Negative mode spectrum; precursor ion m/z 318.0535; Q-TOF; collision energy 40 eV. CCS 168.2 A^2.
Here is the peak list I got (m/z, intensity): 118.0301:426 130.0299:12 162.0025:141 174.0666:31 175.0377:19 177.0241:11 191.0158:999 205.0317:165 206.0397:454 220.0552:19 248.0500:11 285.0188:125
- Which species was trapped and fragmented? [M-H]-
- Based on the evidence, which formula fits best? C12H12F3N3O2S
- Structural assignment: COc1ccc(-c2nnc(SCC(O)C(F)(F)F)[nH]2)cc1
